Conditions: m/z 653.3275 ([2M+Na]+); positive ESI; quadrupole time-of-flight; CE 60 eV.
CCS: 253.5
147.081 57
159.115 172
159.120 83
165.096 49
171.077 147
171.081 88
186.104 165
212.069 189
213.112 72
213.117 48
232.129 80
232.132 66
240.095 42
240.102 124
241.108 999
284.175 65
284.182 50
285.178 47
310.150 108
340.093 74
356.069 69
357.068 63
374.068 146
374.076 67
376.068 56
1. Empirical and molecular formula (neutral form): C16H21N5O2
2. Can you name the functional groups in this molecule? amide, benzene ring, pyrrolidine
3. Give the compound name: 1-[2-(4-ethoxyphenyl)pyrrolidin-1-yl]-2-(5-methyl-1H-1,2,3,4-tetrazol-1-yl)ethan-1-one
4. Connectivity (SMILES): C1CCC(c2ccc(OCC)cc2)N1C(=O)Cn1nnnc1C
